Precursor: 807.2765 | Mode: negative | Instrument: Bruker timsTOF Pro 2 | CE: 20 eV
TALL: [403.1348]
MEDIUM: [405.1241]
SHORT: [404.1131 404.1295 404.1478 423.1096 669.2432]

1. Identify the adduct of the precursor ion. [2M-H]-
2. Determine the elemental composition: C20H24N2O5S
